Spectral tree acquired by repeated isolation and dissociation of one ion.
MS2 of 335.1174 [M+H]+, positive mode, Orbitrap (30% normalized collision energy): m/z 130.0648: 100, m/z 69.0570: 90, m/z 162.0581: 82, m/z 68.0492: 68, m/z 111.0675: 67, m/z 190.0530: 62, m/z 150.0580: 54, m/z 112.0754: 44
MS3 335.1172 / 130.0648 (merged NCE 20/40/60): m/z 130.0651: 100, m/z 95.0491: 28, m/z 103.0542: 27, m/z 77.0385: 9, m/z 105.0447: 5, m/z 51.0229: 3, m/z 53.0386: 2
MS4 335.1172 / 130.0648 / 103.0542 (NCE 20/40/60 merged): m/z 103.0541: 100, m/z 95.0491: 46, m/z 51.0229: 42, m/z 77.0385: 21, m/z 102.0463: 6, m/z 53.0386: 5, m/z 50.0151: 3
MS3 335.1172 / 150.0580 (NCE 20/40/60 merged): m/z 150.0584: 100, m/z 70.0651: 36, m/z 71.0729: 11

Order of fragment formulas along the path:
C15H19N4O3S+, minus C10H7N3O gives C5H12NO2S+
formula: C15H18N4O3S
smiles: CS(=O)(=O)C1CCN(C(=O)Cn2cc(-c3ccccc3)nn2)C1
